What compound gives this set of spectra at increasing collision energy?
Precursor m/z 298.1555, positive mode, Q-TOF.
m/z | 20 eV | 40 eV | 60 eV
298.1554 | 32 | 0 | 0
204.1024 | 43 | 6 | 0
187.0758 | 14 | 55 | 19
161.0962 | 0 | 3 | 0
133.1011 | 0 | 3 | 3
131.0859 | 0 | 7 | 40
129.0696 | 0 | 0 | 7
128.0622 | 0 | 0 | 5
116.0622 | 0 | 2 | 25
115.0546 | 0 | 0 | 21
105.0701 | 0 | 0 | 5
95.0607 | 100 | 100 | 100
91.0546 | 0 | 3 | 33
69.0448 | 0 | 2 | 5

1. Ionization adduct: [M+H]+
2. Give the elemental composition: C17H19N3O2
3. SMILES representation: Cc1ccc(C)c2c(C)c(C(=O)NC(C)c3ncc[nH]3)oc12
4. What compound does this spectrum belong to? N-[(1R)-1-(1H-imidazol-2-yl)ethyl]-3,4,7-trimethyl-1-benzofuran-2-carboxamide
